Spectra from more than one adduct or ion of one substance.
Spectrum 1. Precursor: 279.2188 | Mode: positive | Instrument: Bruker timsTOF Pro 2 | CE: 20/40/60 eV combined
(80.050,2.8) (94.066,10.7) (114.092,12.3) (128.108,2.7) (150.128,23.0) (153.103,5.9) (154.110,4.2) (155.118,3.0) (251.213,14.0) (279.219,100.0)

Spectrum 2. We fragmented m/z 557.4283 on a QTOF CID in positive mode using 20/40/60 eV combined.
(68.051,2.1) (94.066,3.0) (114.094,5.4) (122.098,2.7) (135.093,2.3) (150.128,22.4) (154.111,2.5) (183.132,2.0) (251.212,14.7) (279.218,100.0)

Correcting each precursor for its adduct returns 278.2115 from 279.2188 as [M+H]+; 278.2105 from 557.4283 as [2M+H]+.
FORMULA: C15H26N4O
FRAGMENTS: from the [M+H]+ precursor, 114.092 C6H12NO+, 94.066 C6H8N+
SMILES: c1(CN2CCC(O)CC2)cn(C2CCC(C)(C)C2)nn1
